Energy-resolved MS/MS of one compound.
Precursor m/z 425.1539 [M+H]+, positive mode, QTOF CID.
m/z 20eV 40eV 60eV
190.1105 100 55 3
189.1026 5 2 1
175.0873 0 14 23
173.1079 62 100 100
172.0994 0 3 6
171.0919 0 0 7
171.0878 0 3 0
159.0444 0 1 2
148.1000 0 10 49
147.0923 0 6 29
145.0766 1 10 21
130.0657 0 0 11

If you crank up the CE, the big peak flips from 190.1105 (C11H14N2O+) to 173.1079 (C11H13N2+).
Assign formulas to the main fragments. 190.1105 C11H14N2O+, 175.0873 C10H11N2O+, 173.1079 C11H13N2+, 148.1000 C9H12N2+, 147.0923 C9H11N2+, 145.0766 C9H9N2+, 130.0657 C9H8N+
Which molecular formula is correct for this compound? C23H24N2O4S
What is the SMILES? CCOc1ccc(S(=O)(=O)N2CCCc3cccc(NC(C)=O)c32)c2ccccc12
